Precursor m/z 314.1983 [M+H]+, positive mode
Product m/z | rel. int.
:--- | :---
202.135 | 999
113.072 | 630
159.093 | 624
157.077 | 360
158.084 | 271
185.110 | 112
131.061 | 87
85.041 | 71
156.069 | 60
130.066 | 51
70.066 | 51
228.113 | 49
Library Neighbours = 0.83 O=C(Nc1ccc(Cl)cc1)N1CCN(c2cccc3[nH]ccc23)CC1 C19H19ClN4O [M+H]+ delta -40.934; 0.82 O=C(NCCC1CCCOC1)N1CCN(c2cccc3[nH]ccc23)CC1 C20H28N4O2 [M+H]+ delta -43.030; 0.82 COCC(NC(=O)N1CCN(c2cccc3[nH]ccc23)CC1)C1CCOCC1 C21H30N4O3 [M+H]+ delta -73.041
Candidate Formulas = C9H25ClFN9 (+1.5 ppm), C17H23N5O (+2.4 ppm), C17H31NS2 (+3.9 ppm), C12H29FN3O3P (-6.5 ppm); 16 CHNOPSFCl formulas within 10 ppm
Formula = C17H23N5O
Smiles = O=C(NC1CCNC1)N1CCN(c2cccc3[nH]ccc23)CC1
Instrument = Bruker timsTOF Pro 2
Collision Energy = 40 eV
Ccs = 185.2
